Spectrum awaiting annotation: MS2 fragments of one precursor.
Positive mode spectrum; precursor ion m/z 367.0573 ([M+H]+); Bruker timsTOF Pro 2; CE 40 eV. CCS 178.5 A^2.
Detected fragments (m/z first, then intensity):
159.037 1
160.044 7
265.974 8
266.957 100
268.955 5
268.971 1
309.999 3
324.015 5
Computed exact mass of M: 366.0492
Ion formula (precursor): C15H17BrFN4O+
Which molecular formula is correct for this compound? C15H16BrFN4O
What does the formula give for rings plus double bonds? 9
Functional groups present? amide; secondary amine; benzene ring; pyrazole; aryl fluoride; aryl bromide
Proper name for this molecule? 1-[4-bromo-1-(4-fluorophenyl)-1H-pyrazole-3-carbonyl]-1,4-diazepane
Tentative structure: O=C(c1nn(-c2ccc(F)cc2)cc1Br)N1CCCNCC1
